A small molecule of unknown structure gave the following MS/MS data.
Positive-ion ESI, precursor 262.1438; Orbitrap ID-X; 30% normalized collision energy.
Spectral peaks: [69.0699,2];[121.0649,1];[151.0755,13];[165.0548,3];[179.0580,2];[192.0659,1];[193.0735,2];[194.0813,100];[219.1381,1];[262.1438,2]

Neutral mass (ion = [M+H]+): 262.1438 - 1.0073 = 261.1365 Da.
There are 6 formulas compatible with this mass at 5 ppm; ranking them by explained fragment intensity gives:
C15H19NO3 +0.1 ppm, 100%
C13H21F2NS +0.9 ppm, 88%
C9H20N5O2P +4.1 ppm, 12%
Anyone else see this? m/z 151.0755 fits C9H11O2+ from C15H19NO3 but nothing from C13H21F2NS.
Fragment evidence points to C15H19NO3; deviation +0.1 ppm, 7 rings plus double bonds.
With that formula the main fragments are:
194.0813 C10H12NO3+, loss of isoprene (C5H8)
151.0755 C9H11O2+, loss of C6H9NO
Biosynthetic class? Alkaloids > Pseudoalkaloids
Family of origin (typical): Pleosporaceae
On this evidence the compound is Zinnimidine (C15H19NO3), SMILES c1(OCC=C(C)C)cc2c(c(OC)c1C)CNC2=O.
